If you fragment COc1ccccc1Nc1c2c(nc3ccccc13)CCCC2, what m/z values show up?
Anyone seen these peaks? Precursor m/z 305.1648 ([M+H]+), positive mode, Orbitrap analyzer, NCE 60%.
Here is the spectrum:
172.099 ... 2 <C11H12N2+>
183.092 ... 14 <C12H11N2+>
184.099 ... 4 <C12H12N2+>
197.107 ... 8 <C13H13N2+>
245.107 ... 25 <C17H13N2+>
261.102 ... 5 <C17H13N2O+>
273.139 ... 100 <C19H17N2+>
275.118 ... 17 <C18H15N2O+>
289.134 ... 27 <C19H17N2O+>
305.165 ... 9 <C20H21N2O+>
